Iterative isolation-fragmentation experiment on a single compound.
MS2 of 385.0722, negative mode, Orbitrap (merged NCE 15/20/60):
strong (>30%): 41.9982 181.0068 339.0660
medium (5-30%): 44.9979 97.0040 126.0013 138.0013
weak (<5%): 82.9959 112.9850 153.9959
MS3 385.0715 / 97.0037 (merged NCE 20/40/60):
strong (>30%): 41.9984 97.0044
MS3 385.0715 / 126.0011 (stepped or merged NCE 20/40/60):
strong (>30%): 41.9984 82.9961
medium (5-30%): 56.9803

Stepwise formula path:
C16H13N6O4S-, minus C11H9N5O3 gives C5H4NOS-
Adduct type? [M+HCOO]-. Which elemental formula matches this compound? C15H12N6O2S. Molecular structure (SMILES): Cn1nnc2ccc(-c3noc(CNC(=O)c4cccs4)n3)cc21. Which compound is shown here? N-{[3-(1-methyl-1H-1,2,3-benzotriazol-6-yl)-1,2,4-oxadiazol-5-yl]methyl}thiophene-2-carboxamide.
